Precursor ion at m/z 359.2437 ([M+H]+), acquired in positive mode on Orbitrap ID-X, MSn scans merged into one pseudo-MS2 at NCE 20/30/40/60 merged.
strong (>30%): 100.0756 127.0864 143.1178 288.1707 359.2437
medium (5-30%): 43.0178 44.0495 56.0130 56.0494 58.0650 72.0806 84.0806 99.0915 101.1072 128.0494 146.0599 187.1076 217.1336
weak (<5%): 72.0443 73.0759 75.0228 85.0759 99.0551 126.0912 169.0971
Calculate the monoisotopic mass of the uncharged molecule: 358.2369. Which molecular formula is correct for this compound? C20H30N4O2. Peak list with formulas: 288.1707 C16H22N3O2+; 143.1178 C7H15N2O+; 127.0864 C6H11N2O+. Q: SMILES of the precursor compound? CC(=O)N1CCCN(C(=O)NCC(c2ccccc2)N2CCCC2)CC1.
